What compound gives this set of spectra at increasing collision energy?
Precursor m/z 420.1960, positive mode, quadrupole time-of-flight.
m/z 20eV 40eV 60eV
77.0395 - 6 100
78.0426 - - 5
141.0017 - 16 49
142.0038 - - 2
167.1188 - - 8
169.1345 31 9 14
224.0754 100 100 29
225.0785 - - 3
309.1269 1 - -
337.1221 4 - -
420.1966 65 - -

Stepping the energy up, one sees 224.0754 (C11H14NO2S+) lose its lead to 77.0395 (C6H5+).
1. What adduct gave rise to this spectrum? [M+H]+
2. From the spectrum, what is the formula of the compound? C21H29N3O4S
3. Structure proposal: CN1CCC2(CCN(C(=O)C3CCCCN3S(=O)(=O)c3ccccc3)CC2)C1=O
